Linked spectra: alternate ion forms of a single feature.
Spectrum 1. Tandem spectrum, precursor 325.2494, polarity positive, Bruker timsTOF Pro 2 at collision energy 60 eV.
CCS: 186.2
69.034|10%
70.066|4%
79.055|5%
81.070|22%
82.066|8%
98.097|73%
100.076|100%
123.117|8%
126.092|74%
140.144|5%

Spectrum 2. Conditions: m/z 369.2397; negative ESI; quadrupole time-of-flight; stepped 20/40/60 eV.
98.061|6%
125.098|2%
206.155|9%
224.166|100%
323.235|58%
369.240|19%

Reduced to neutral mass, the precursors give 324.2421 from 325.2494 as [M+H]+; 324.2415 from 369.2397 as [M+HCOO]-.
formula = C18H32N2O3
fragments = from the [M+H]+ precursor, 126.092 C7H12NO+, 100.076 C5H10NO+, 98.097 C6H12N+, 81.070 C6H9+, 69.034 C4H5O+
smiles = CC(CC(=O)NCC1(O)CCCC(C)(C)C1)N1CCCCC1=O
name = N-[(1-hydroxy-3,3-dimethylcyclohexyl)methyl]-3-(2-oxopiperidin-1-yl)butanamide
